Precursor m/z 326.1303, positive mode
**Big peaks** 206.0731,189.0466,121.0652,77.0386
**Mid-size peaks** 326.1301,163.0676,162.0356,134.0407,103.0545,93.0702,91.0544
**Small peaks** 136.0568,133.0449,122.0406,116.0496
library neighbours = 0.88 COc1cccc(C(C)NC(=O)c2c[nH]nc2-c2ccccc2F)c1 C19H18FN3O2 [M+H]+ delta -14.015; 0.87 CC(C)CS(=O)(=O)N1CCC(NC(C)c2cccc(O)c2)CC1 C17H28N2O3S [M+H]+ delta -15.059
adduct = [M+H]+
formula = C18H16FN3O2
fragments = 206.0731 C10H9FN3O+; 189.0466 C10H6FN2O+; 121.0652 C8H9O+
diagnostic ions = 91.0544 = benzyl/tropylium; 77.0386 = phenyl
smiles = CC(NC(=O)c1c[nH]nc1-c1ccccc1F)c1cccc(O)c1
name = 3-(2-fluorophenyl)-N-[1-(3-hydroxyphenyl)ethyl]-1H-pyrazole-4-carboxamide
instrument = Bruker timsTOF Pro 2
collision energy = stepped 20/40/60 eV
ccs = 173.4
